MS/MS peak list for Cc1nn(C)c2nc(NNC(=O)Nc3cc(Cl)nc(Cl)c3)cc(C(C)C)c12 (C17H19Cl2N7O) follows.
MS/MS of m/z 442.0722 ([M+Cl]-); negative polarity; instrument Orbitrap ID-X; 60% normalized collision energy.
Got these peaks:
41.998 12 CNO-
89.014 34 C5HN2-
124.991 2 C5H2ClN2-
159.067 7 C8H7N4-
160.967 100 C5H3Cl2N2-
188.119 3 C11H14N3-
202.122 5 C11H14N4-
203.116 4 C10H13N5-
218.140 87 C11H16N5-
229.096 2
244.119 24 C12H14N5O-
